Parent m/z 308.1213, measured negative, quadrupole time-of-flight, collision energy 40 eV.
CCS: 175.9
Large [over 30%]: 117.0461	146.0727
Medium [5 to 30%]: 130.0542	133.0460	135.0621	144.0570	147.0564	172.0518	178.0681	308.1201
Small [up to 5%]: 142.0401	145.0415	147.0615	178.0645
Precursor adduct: [M-H]-
Formula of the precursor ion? C18H15FN3O-
Best-fit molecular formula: C18H16FN3O
Sum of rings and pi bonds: 12
Propose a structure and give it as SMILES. O=C(NCc1nc2ccccc2[nH]1)C1(c2ccc(F)cc2)CC1
Record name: N-[(1H-1,3-benzodiazol-2-yl)methyl]-1-(4-fluorophenyl)cyclopropane-1-carboxamide
